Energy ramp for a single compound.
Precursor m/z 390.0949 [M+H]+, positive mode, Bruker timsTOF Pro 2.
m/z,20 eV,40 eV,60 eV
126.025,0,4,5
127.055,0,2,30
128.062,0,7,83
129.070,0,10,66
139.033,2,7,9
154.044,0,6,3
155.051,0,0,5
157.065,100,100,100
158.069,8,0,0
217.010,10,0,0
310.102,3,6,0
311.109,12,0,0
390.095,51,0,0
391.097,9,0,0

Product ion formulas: 311.109 C17H17N3OS+; 157.065 C11H9O+; 129.070 C10H9+; 128.062 C10H8+; 127.055 C10H7+
Give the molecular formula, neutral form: C18H19N3O3S2
In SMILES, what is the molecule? CS(=O)(=O)Nc1nc2c(s1)CN(C(=O)c1ccc3c(c1)CCC=C3)CC2
